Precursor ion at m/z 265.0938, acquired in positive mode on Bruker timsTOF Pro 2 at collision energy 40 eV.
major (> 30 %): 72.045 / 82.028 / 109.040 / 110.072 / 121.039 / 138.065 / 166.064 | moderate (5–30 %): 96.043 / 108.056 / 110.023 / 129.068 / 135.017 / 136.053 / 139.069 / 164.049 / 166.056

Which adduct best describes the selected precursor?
[M+H]+
Which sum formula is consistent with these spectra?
C11H12N4O4
Top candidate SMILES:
CCNC(=O)C(=O)NCc1nc(-c2ccco2)no1
Common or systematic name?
N-ethyl-N'-{[3-(furan-2-yl)-1,2,4-oxadiazol-5-yl]methyl}ethanediamide
